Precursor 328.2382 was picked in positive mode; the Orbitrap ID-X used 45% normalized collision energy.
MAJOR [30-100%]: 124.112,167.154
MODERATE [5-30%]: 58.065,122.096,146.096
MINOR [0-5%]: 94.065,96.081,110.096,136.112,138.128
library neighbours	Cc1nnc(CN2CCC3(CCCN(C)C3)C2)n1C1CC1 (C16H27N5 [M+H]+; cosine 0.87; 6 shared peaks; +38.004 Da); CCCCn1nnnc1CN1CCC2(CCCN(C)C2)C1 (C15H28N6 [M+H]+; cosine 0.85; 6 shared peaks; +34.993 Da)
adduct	[M+H]+
formula	C20H29N3O
precursor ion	C20H30N3O+
fragments	167.154 C10H19N2+; 146.096 C10H12N+; 124.112 C8H14N+; 122.096 C8H12N+; 110.096 C7H12N+; 94.065 C6H8N+; 58.065 C3H8N+
groups	amide, tertiary amine, benzene ring, piperidine, pyrrolidine
smiles	CN1CCCC2(CCN(CC(=O)Nc3ccc4c(c3)CCC4)C2)C1
